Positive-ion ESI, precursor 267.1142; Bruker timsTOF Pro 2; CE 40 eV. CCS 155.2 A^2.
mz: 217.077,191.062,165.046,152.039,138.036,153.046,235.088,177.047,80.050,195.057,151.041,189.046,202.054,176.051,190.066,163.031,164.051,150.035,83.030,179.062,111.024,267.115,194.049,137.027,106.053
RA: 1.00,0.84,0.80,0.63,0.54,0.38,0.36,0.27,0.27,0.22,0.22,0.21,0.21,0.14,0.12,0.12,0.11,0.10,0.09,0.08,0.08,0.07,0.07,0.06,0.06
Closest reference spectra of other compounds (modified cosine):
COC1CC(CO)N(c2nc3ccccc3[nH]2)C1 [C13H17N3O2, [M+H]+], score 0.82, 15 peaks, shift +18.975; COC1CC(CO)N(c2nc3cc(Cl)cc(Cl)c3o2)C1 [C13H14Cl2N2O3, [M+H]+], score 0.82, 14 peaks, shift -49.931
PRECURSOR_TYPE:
[M+H]+
What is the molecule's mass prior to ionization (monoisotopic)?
266.1067
Top-ranked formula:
C13H15FN2O3
Determine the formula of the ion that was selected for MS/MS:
C13H16FN2O3+
Canonical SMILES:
COCC1CC(O)CN1c1nc2c(F)cccc2o1
